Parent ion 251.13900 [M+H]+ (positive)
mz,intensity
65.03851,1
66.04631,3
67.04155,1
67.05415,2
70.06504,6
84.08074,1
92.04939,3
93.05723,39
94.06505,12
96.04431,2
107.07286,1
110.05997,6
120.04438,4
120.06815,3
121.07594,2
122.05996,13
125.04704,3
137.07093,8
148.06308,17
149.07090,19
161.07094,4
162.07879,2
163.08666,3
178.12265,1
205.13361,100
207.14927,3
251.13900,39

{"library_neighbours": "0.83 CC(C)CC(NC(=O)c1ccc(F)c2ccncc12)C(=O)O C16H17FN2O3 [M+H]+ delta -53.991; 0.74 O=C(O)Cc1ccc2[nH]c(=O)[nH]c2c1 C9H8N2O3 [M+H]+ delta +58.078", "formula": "C13H18N2O3", "precursor_ion": "C13H19N2O3+", "smiles": "C(C(C)C)C(NC(=O)c1cncc(C)c1)C(=O)O", "instrument": "Orbitrap ID-X, MSn scans merged into one pseudo-MS2", "collision_energy": "NCE 20/30/40/60 merged"}
